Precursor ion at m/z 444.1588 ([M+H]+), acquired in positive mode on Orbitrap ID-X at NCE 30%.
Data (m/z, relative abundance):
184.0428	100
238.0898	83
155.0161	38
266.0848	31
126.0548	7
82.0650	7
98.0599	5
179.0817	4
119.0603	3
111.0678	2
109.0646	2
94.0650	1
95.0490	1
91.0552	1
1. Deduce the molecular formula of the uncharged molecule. C22H25N3O5S
2. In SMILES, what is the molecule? O(C)c1c(OC)cccc1-c1noc(C2CCN(S(=O)(=O)c3ccc(C)cc3)CC2)n1
